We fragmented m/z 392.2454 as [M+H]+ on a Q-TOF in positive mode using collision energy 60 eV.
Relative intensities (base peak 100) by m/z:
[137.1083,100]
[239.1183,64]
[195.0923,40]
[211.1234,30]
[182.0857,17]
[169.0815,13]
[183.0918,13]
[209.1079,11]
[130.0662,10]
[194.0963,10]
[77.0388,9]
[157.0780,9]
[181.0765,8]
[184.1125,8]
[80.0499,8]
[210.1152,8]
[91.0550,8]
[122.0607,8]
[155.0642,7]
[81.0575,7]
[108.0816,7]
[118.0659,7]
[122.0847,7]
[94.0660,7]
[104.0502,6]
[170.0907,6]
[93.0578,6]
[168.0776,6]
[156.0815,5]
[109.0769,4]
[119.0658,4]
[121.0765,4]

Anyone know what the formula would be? C23H29N5O
SMILES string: Cc1nn(C)c(C)c1CCNC(=O)c1nn(-c2ccccc2)c2c1CCCCC2
